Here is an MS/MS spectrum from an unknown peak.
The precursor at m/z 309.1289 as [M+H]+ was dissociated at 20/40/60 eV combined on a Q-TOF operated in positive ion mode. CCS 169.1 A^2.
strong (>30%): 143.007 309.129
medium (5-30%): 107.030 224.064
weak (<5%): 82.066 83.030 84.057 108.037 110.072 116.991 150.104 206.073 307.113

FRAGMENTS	224.064 C12H12ClFN+, 143.007 C7H5ClF+, 108.037 C7H5F+, 107.030 C7H4F+
FORMULA	C15H18ClFN4
RDBE	8
GROUPS	tertiary amine; benzene ring; piperidine; aryl fluoride; aryl chloride
SMILES	Cn1cnnc1C1CCN(Cc2ccc(Cl)cc2F)CC1
NAME	1-[(4-chloro-2-fluorophenyl)methyl]-4-(4-methyl-4H-1,2,4-triazol-3-yl)piperidine
